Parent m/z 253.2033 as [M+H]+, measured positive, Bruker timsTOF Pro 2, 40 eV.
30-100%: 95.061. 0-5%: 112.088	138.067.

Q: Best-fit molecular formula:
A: C13H24N4O
Q: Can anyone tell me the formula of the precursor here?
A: C13H25N4O+
Q: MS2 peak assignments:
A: 112.088 C5H10N3+; 95.061 C5H7N2+
Q: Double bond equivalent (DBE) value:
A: 4
Q: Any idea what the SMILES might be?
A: CCC(CC)(CC)NC(=O)NCc1nccn1C
